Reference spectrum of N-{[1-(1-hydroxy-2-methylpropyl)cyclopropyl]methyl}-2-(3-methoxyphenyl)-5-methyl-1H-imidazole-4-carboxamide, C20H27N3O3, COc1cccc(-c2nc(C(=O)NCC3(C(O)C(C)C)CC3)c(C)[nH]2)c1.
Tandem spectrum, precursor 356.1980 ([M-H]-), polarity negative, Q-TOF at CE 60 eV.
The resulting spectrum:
>30%	118.0300 144.0693 172.0642
5-30%	90.0351 143.0609 187.0890 215.0704
<5%	171.0552 199.0516 298.1203
